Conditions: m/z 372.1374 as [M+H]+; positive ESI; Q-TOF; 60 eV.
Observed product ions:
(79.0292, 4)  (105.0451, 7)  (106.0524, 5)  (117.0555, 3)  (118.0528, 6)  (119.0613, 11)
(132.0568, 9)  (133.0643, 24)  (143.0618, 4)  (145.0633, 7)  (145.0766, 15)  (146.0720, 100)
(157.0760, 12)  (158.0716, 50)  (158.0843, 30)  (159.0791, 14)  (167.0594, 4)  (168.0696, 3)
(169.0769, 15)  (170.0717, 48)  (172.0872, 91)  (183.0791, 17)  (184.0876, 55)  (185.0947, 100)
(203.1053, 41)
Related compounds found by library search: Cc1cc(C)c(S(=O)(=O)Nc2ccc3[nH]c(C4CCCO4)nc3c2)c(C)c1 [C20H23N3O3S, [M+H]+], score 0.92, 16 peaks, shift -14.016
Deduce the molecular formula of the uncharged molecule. C19H21N3O3S
MS2 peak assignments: 184.0876 C11H10N3+; 172.0872 C10H10N3+; 170.0717 C10H8N3+; 158.0716 C9H8N3+; 146.0720 C8H8N3+
What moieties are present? aniline nitrogen; sulfonamide; benzene ring; imidazole
Please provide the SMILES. CCc1ccccc1S(=O)(=O)Nc1ccc2[nH]c(C3CCCO3)nc2c1
Name: 2-ethyl-N-[2-(oxolan-2-yl)-1H-1,3-benzodiazol-5-yl]benzene-1-sulfonamide
